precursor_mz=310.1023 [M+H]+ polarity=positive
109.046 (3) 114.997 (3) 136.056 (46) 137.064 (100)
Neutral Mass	309.0947
Candidate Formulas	C14H16FN3O2S (+1.0 ppm), C13H21ClFNO2S (-5.0 ppm), C8H18F3N3O4S (-6.4 ppm), C8H16ClF4N5O (-9.5 ppm), C11H20FN3O2S2 (-9.9 ppm); 47 CHNOPSFCl formulas within 10 ppm
Formula	C14H16FN3O2S
Smiles	CC(C)n1cnc(S(=O)(=O)N2CCc3cccc(F)c32)c1
Instrument	Bruker timsTOF Pro 2
Collision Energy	40 eV
Ccs	168.9
